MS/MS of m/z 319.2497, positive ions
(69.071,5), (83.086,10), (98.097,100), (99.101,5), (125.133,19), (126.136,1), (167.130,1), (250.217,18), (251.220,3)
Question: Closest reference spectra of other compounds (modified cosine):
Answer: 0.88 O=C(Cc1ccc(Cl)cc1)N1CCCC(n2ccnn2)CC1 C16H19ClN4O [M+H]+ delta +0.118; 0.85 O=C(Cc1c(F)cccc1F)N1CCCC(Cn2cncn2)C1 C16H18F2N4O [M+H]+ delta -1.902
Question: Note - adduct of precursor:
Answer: [M+H]+
Question: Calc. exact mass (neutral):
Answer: 318.2420
Question: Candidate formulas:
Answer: C18H30N4O (+1.5 ppm), C15H31FN4O2 (-2.1 ppm), C17H34O5 (+5.7 ppm), C11H27FN10 (+6.3 ppm), C18H35FOS (+9.9 ppm); 9 CHNOPSFCl formulas within 10 ppm
Question: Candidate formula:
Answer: C18H30N4O
Question: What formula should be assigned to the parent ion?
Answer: C18H31N4O+
Question: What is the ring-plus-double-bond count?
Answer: 6
Question: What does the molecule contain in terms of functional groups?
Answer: amide
Question: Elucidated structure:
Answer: CC1CC(C(=O)N2CCCC(n3ccnn3)CC2)CC(C)(C)C1
Question: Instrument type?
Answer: Bruker timsTOF Pro 2
Question: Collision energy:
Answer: 40 eV
Question: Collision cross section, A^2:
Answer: 175.3
